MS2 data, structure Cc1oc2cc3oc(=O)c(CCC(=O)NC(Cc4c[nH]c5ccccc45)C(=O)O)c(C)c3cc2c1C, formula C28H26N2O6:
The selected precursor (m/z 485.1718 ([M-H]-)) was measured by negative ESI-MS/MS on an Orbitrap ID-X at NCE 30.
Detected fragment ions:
74.0240 12
110.0239 2
112.0395 2
116.0496 7
124.0393 21
159.0916 3
161.0596 5
168.0289 9
203.0810 100
253.0965 17
255.1010 6
279.1120 2
281.0799 9
284.1277 2
297.0860 4
312.1220 8
356.1118 7
485.1692 3
